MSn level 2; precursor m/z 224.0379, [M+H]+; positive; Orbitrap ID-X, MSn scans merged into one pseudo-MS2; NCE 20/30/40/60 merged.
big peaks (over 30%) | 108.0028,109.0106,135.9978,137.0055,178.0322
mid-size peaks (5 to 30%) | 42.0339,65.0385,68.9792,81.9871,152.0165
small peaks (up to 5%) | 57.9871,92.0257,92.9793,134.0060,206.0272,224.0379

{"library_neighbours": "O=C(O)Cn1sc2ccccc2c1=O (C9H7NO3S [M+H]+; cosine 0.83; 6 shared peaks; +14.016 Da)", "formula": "C10H9NO3S", "fragments": "178.0322 C9H8NOS+; 152.0165 C7H6NOS+", "neutral_losses": "CH2O2 (formic acid (or H2O + CO)) to 178.0322", "rdbe": "7", "smiles": "CC(C(=O)O)n1sc2ccccc2c1=O"}
